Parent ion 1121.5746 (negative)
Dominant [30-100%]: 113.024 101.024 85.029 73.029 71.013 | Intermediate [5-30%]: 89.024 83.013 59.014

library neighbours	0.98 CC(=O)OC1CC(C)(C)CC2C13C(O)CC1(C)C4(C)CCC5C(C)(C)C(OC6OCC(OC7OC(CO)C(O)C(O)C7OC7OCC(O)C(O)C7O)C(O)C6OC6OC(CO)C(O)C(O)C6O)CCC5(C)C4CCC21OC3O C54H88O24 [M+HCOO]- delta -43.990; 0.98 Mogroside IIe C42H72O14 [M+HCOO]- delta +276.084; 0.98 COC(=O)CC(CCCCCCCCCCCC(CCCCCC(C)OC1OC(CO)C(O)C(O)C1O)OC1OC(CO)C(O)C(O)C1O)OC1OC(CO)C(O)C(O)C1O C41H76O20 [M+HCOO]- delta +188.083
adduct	[M+HCOO]-
formula	C53H88O22
fragments	101.024 C4H5O3-, 85.029 C4H5O2-, 71.013 C3H3O2-
class	Lipids and lipid-like molecules > Prenol lipids > Triterpenoids
np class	Terpenoids > Triterpenoids > Oleanane triterpenoids
smiles	CC1OC(OC2C(OC3COC(OC4CCC5(C)C(CCC6(C)C5CCC57OCC8(CCC(C)(CO)CC85)C(O)CC67C)C4(C)C)C(OC4OC(CO)C(O)C(O)C4O)C3O)OC(CO)C(O)C2O)C(O)C(O)C1O
name	ardisicrenoside A
main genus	Ardisia
instrument	Orbitrap ID-X
collision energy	stepped or merged NCE 15/20/60
